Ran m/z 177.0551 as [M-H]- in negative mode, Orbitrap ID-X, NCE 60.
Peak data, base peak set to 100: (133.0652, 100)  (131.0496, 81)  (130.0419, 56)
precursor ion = C10H9O3-
fragments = 133.0652 C9H9O-, 131.0496 C9H7O-, 130.0419 C9H6O-
formula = C10H10O3
smiles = Cc1cccc2c1CC(C(=O)O)O2
